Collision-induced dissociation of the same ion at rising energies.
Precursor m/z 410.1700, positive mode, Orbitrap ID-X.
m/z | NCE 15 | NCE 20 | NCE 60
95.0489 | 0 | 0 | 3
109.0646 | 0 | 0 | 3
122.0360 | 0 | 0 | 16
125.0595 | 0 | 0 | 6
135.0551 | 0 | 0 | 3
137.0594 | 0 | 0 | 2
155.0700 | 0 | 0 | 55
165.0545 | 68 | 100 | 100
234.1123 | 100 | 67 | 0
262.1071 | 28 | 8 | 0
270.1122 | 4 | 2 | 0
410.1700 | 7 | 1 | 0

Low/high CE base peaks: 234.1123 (C13H16NO3+) / 165.0545 (C9H9O3+).
{"adduct": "[M+H]+", "fragments": "234.1123 C13H16NO3+; 165.0545 C9H9O3+; 122.0360 C7H6O2+", "formula": "C22H23N3O5", "smiles": "COc1ccc(-c2noc(C3CCCN3C(=O)c3c(OC)cccc3OC)n2)cc1", "name": "5-[1-(2,6-DIMETHOXYBENZOYL)PYRROLIDIN-2-YL]-3-(4-METHOXYPHENYL)-1,2,4-OXADIAZOLE"}
